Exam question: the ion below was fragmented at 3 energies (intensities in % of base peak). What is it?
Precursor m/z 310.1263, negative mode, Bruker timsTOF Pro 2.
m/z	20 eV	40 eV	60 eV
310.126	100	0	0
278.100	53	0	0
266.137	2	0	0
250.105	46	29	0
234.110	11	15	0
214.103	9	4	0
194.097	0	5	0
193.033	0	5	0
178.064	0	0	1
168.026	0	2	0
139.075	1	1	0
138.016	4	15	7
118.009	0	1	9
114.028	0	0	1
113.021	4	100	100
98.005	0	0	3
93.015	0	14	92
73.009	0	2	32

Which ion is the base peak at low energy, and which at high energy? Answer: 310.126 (C16H18F2NO3-) and 113.021 (C6H3F2-), respectively.
{"adduct": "[M-H]-", "fragments": "278.100 C15H14F2NO2-, 250.105 C14H14F2NO-, 234.110 C14H14F2N-, 138.016 C7H2F2N-, 113.021 C6H3F2-, 93.015 C6H2F-, 73.009 C6H-", "formula": "C16H19F2NO3", "smiles": "COC(=O)C1(NC(=O)c2ccc(F)c(F)c2)CCC(C)CC1"}
